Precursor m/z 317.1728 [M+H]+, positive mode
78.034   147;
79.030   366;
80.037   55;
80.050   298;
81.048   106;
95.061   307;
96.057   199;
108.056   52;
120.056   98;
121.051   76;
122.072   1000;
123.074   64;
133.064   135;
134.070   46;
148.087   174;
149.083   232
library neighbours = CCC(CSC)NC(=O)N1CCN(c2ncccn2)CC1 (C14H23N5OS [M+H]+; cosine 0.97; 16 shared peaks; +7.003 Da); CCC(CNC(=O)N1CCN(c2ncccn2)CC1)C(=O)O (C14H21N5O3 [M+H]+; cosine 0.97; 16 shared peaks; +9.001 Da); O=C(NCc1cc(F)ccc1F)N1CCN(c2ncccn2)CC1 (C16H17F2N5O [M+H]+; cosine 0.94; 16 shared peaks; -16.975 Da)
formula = C15H20N6O2
smiles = N1(C(=O)Nc2c(CC)noc2C)CCN(c2ncccn2)CC1
name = N-(3-ethyl-5-methyl-1,2-oxazol-4-yl)-4-(pyrimidin-2-yl)piperazine-1-carboxamide
instrument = Bruker timsTOF Pro 2
collision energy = 60 eV
ccs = 169.7
